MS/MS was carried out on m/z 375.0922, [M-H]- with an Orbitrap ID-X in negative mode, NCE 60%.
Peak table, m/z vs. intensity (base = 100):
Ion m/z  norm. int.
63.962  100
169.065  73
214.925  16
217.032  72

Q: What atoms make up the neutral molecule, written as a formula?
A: C20H16N4O2S
Q: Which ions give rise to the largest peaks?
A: 217.032 C12H9O2S-; 63.962 O2S-
Q: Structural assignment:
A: O=S(=O)(Nc1cc(-c2cccnc2)[nH]n1)c1cccc(-c2ccccc2)c1
